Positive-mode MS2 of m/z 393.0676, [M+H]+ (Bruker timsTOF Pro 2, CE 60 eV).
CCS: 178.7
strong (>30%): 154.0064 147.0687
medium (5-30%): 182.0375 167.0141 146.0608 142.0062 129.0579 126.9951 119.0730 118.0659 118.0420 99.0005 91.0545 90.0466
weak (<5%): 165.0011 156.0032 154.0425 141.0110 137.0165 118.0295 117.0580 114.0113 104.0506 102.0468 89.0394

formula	C18H17ClN2O4S
groups	lactam, aniline nitrogen, sulfonamide, benzene ring, aryl chloride
smiles	c12cccc(Cl)c1OC(C)CN2S(=O)(=O)c1ccc2c(c1)C(=O)NCC2
